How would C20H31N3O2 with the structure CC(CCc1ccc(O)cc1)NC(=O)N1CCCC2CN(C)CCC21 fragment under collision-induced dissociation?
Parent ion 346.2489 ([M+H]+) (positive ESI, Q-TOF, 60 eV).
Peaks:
#m/z (Th)	abundance	ion
95.0861	49	C7H11+
96.0819	35	C6H10N+
107.0499	92	C7H7O+
110.0970	100	C7H12N+
112.1129	33	C7H14N+
124.1130	48	C8H14N+
138.1287	23	C9H16N+
155.1550	27	C9H19N2+
